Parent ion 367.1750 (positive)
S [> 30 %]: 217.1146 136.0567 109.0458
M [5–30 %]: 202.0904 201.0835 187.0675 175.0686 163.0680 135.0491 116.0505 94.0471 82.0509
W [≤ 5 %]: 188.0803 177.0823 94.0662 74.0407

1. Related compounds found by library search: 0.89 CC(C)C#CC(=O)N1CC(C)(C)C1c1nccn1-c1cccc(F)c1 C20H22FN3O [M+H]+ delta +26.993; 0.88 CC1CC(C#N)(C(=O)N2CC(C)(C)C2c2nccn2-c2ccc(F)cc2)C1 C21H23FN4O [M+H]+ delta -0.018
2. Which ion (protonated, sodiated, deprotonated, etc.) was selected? [M+H]+
3. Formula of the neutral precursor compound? C18H21F3N4O
4. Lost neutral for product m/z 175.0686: C11H13FN2
5. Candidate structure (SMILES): c1(C2N(CC(=O)NCC(F)F)CC2(C)C)nccn1-c1ccc(F)cc1
6. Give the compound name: N-(2,2-difluoroethyl)-2-{2-[1-(4-fluorophenyl)-1H-imidazol-2-yl]-3,3-dimethylazetidin-1-yl}acetamide
7. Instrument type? Bruker timsTOF Pro 2
8. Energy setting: 60 eV
9. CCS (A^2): 181.8
